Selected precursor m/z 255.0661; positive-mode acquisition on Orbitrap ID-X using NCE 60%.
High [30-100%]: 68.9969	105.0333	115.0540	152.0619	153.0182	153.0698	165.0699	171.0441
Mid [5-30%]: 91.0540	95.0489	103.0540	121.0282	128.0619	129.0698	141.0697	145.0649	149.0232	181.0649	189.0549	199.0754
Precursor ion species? [M+H]+. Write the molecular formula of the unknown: C15H10O4. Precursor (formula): C15H11O4+. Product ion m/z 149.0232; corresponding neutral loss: C7H6O. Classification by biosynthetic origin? Shikimates and Phenylpropanoids / Flavonoids. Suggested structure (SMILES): O=c1cc(-c2ccccc2)c2c(O)cc(O)cc2o1. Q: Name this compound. Serratin.
